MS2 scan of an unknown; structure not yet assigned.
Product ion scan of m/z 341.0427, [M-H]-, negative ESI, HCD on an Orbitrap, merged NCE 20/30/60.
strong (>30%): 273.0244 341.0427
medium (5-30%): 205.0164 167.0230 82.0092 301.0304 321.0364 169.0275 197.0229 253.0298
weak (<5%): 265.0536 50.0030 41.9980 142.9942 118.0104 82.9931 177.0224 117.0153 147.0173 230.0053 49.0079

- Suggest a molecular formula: C11H11ClF4N4O2
- Candidate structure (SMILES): Cc1c(Cl)c(C(=O)N2N=C(C(F)F)CC2(O)C(F)F)nn1C
